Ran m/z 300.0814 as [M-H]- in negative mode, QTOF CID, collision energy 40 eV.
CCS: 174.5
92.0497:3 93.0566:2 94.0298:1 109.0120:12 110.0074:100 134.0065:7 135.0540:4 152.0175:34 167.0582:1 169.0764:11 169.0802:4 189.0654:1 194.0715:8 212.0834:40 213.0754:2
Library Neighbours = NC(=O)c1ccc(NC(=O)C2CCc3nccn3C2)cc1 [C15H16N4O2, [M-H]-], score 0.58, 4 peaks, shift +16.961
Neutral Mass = 301.0885
Candidate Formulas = C15H15N3O2S (+0.6 ppm), C12H13F6NO (-4.8 ppm), C11H15N3O7 (-7.7 ppm); 44 CHNOPSFCl formulas within 10 ppm
Formula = C15H15N3O2S
Name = 4-[2-(pyridin-2-ylsulfanyl)propanamido]benzamide
Smiles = O=C(Nc1ccc(C(N)=O)cc1)C(C)Sc1ccccn1
